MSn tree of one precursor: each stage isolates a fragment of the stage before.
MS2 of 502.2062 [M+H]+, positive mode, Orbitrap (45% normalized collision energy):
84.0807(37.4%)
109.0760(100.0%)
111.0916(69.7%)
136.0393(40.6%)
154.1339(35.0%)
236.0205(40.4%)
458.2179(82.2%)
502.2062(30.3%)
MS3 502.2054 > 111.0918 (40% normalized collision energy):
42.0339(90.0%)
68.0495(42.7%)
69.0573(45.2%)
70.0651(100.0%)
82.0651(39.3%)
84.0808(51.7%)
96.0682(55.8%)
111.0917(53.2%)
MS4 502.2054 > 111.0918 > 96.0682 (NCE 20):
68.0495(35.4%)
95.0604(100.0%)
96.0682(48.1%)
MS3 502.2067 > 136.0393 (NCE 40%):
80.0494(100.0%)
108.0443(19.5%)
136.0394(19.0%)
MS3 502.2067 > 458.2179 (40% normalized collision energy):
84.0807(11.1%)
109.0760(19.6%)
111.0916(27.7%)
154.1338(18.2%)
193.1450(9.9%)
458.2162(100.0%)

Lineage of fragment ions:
C25H27F3N5O3+ -(CO2)-> C24H27F3N5O+
{"formula": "C25H26F3N5O3", "class": "Anilides", "smiles": "CN(C)c1nc(Cc2ccc(NC(=O)c3ccc(C(F)(F)F)cc3)cc2)nc(N(C)C)c1CC(=O)O"}
